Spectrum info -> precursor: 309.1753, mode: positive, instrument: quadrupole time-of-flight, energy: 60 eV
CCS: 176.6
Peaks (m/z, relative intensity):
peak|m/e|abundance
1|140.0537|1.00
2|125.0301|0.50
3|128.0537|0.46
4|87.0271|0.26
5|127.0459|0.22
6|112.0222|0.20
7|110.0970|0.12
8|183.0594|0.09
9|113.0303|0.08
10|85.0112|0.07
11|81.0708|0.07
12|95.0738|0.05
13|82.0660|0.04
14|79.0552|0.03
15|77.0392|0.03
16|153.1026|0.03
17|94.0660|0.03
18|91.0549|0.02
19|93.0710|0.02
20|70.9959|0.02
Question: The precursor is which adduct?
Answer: [M+H]+
Question: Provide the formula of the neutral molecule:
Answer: C15H24N4OS
Question: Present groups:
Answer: secondary amine, urea, piperidine, thiazole
Question: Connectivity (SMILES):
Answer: C(C)c1cnc(CCNC(=O)NC2CC23CCNCC3)s1
